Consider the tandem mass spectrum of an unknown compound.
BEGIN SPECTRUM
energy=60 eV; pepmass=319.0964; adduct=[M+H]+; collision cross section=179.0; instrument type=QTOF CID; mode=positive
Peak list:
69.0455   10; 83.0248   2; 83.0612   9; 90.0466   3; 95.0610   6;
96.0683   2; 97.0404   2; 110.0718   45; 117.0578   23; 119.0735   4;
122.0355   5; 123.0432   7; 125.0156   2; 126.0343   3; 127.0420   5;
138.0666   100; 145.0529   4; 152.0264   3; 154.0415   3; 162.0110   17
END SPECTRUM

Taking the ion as [M+H]+, the neutral mass is 319.0964 - 1.0073 = 318.0891 Da.
Elemental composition C15H15ClN4O2 (+2.4 ppm, RDBE 10), picked from 75 formulas within 10 ppm.
Fragment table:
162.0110 C9H5ClN+, loss of C6H11N3O2
138.0666 C6H8N3O+, loss of C9H8ClNO
117.0578 C8H7N+, loss of C7H9ClN3O2
110.0718 C5H8N3+, loss of C10H8ClNO2
95.0610 C5H7N2+, loss of C10H9ClN2O2
83.0612 C4H7N2+, loss of C11H9ClN2O2
69.0455 C3H5N2+, loss of C12H11ClN2O2
Cleavage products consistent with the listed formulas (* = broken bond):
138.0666 *C(=O)Nc1cc(C)n(C)n1
117.0578 *c1ccc2c(c1)CCN2*
110.0718 *Nc1cc(C)n(C)n1
95.0610 *c1cc(C)n(C)n1
The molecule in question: 2-(5-chloro-2,3-dihydro-1H-indol-1-yl)-N-(1,5-dimethyl-1H-pyrazol-3-yl)-2-oxoacetamide (C15H15ClN4O2), SMILES Cc1cc(NC(=O)C(=O)N2CCc3cc(Cl)ccc32)nn1C.
